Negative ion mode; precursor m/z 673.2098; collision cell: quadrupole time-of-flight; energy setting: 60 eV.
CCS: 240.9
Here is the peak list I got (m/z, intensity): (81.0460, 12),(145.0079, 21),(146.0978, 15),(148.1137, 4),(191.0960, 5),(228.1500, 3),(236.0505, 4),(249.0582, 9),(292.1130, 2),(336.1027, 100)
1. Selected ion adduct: [2M-H]-
2. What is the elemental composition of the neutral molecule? C15H19N3O4S
3. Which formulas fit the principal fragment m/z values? 336.1027 C15H18N3O4S-, 148.1137 C10H14N-, 146.0978 C10H12N-, 145.0079 C4H5N2O2S-, 81.0460 C4H5N2-
4. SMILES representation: CCC(Cc1ccc(NS(=O)(=O)c2ccn(C)n2)cc1)C(=O)O
